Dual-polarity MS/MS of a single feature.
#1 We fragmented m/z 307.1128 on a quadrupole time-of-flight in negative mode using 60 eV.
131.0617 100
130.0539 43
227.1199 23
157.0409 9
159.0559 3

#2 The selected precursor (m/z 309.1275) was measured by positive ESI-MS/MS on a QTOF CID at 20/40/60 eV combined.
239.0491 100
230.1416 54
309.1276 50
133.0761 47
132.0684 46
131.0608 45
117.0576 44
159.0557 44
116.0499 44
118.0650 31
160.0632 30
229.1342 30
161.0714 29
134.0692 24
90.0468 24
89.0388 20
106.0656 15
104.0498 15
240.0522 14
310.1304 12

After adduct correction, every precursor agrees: 308.1201 from 307.1128 as [M-H]-, 308.1202 from 309.1275 as [M+H]+.
Formula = C15H20N2O3S
Fragments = from the [M+H]+ precursor, 239.0491 C10H11N2O3S+, 230.1416 C14H18N2O+, 133.0761 C8H9N2+, 132.0684 C8H8N2+, 131.0608 C8H7N2+
Smiles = CC(C(=O)Nc1cccc2c1CCN2S(C)(=O)=O)C1CC1
